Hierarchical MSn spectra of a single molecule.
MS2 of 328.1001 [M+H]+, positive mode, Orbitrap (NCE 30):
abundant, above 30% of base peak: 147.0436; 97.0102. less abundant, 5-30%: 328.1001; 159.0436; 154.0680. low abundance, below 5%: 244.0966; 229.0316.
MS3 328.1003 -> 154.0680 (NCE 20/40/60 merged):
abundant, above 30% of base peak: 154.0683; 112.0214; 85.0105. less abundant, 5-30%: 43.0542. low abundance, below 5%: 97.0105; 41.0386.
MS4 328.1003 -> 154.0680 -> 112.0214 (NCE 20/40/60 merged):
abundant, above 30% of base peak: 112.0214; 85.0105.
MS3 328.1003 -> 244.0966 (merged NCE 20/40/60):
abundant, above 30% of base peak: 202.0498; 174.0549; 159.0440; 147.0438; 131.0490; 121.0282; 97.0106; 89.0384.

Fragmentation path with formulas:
C18H18NO3S+ -(C10H6O3)-> C8H12NS+ -(C3H6)-> C5H6NS+
C18H18NO3S+ -(C4H4S)-> C14H14NO3+
formula: C18H17NO3S
smiles: CCCN(Cc1ccsc1)C(=O)c1cc(=O)c2ccccc2o1
